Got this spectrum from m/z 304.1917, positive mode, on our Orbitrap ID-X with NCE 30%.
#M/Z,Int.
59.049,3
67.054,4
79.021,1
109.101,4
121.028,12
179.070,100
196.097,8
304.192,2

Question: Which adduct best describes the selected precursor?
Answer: [M+H]+
Question: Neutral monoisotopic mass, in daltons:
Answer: 303.1834
Question: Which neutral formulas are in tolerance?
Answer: C11H25N7OS (+1.0 ppm), C18H25NO3 (+3.2 ppm), C16H27F2NS (+3.9 ppm), C8H23F2N7O3 (+4.5 ppm), C16H22FN5 (-4.9 ppm); 6 CHNOPSFCl formulas within 5 ppm
Question: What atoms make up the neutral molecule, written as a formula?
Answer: C18H25NO3
Question: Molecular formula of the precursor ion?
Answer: C18H26NO3+
Question: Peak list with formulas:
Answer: 196.097 C10H14NO3+, 179.070 C10H11O3+, 121.028 C7H5O2+, 109.101 C8H13+, 67.054 C5H7+, 59.049 C3H7O+
Question: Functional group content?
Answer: amide; methoxy; benzene ring
Question: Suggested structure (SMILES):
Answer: C1CCCC=C1CCNC(=O)c1ccc(OCCOC)cc1
